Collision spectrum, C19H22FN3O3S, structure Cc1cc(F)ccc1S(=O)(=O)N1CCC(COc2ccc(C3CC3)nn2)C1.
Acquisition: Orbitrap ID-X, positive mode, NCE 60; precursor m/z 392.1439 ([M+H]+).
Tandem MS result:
major at m/z 109.044 [C7H6F+] 137.051 173.007 [C7H6FO2S+].
moderate at m/z 82.065 [C5H8N+] 125.039 127.055 137.071 [C7H9N2O+].
minor at m/z 68.049 [C4H6N+] 83.029 83.073 [C5H9N+] 169.005 177.066.
